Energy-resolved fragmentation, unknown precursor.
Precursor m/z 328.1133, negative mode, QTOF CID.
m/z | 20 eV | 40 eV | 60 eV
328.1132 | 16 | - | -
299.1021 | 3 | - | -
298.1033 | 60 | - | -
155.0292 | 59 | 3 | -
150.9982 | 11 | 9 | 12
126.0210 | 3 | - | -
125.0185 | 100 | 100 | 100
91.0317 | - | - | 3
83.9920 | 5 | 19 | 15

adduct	[M-H]-
fragments	298.1033 C16H16N3OS-; 155.0292 C6H7N2OS-; 150.9982 C6H3N2OS-; 125.0185 C5H5N2S-; 83.9920 C3H2NS-
formula	C17H19N3O2S
name	1-[cyclopropyl(phenyl)methyl]-3-{4H,6H,7H-pyrano[4,3-d][1,3]thiazol-2-yl}urea
smiles	O=C(Nc1nc2c(s1)COCC2)NC(c1ccccc1)C1CC1
